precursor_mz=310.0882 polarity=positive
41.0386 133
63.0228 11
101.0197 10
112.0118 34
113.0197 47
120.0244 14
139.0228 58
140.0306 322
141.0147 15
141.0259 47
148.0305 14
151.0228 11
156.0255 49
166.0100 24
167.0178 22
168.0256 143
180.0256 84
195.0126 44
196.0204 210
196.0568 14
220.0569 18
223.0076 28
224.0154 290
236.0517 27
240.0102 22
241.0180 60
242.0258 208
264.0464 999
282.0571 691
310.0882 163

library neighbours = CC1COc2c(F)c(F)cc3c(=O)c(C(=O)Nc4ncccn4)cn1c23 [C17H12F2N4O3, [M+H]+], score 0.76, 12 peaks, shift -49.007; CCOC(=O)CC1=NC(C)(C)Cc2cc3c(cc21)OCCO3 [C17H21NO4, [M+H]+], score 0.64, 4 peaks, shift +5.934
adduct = [M+H]+
candidate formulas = C15H13F2NO4 (-1.1 ppm), C13H16ClN5S (-1.8 ppm), C7H15ClF3N5O3 (-2.0 ppm), C15H17Cl2N3 (+3.1 ppm), C8H19ClF2N3O3P (-3.7 ppm); 29 CHNOPSFCl formulas within 5 ppm
formula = C15H13F2NO4
fragments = 282.0571 C13H10F2NO4+; 264.0464 C13H8F2NO3+; 224.0154 C10H4F2NO3+; 196.0204 C9H4F2NO2+; 168.0256 C8H4F2NO+
neutral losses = C2H4 (ethylene) to 282.0571, C2H6O (ethanol) to 264.0464
class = Organoheterocyclic compounds > Quinolines and derivatives > Quinolones and derivatives
smiles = CCOC(=O)c1cn2c3c(c(F)c(F)cc3c1=O)OCC2C
instrument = Orbitrap ID-X, MSn scans merged into one pseudo-MS2
collision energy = stepped or merged NCE 20/30/40/60
